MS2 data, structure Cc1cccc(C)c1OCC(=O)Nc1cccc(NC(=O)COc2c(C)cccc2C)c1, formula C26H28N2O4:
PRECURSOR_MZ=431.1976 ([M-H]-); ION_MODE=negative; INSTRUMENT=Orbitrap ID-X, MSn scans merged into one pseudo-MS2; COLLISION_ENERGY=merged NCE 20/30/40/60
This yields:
{"peaks": {"431.1961": 74, "373.1902": 180, "315.1851": 187, "270.1122": 60, "251.1178": 469, "212.1071": 51, "211.1230": 31, "148.0397": 54, "147.0550": 22, "146.0478": 26, "132.0449": 84, "121.0653": 1000, "120.0577": 29, "41.9982": 75}}
